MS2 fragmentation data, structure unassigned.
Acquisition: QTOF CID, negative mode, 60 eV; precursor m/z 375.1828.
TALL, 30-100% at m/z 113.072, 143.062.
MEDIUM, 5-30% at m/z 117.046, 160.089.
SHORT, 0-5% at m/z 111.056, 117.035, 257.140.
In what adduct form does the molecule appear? [M-H]-. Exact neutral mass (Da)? 376.1899. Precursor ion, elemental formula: C22H23N4O2-. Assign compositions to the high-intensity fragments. 160.089 C9H10N3-, 143.062 C9H7N2-, 117.046 C7H5N2-, 117.035 C8H5O-, 113.072 C5H9N2O-. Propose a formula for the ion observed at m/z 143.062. C9H7N2-. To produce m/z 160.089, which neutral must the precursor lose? C13H13NO2. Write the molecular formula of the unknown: C22H24N4O2. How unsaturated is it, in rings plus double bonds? 13. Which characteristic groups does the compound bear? amide, benzene ring, pyrrolidine, imidazole. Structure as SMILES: CC(NC(=O)C1CCCN1C(=O)Cc1ccccc1)c1nc2ccccc2[nH]1. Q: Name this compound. N-[1-(1H-1,3-benzodiazol-2-yl)ethyl]-1-(2-phenylacetyl)pyrrolidine-2-carboxamide.
